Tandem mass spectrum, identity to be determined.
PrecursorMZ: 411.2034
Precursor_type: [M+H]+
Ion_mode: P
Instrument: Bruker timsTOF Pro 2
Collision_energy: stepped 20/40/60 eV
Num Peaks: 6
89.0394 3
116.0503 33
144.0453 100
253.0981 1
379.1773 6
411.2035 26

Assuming [M+H]+, what neutral mass results? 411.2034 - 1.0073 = 410.1961 Da.
Exam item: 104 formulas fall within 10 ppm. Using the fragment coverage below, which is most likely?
C15H26N10O2S +0.1 ppm, 100%
C19H27FN4O5 -1.0 ppm, 99%
C22H26N4O4 +1.8 ppm, 100%
C20H31N2O5P -2.3 ppm, 99%
C21H31ClN2O4 -2.7 ppm, 99%
Coverage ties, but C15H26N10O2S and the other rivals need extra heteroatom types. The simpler C22H26N4O4 is right (+1.8 ppm; RDBE 12).
Working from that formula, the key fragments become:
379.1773 C21H23N4O3+, loss of methanol (CH4O)
144.0453 C9H6NO+, loss of C13H21N3O3
116.0503 C8H6N+, loss of C14H21N3O4
Best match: COC1(c2nc(C3CCOCC3)no2)CCN(C(=O)c2cccc3cc[nH]c23)CC1 [C22H26N4O4]
